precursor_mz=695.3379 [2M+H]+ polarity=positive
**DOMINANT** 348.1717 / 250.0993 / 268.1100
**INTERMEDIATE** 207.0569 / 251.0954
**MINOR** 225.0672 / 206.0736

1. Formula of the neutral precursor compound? C18H22FN3O3
2. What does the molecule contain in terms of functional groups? amide; urea; benzene ring; morpholine; aryl fluoride
3. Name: 1-(4-fluoro-3-{9-oxa-6-azaspiro[4.5]decane-6-carbonyl}phenyl)imidazolidin-2-one
4. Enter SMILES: O=C1NCCN1c1ccc(F)c(C(=O)N2CCOCC23CCCC3)c1
5. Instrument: Bruker timsTOF Pro 2
6. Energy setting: stepped 20/40/60 eV
7. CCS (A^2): 247.4
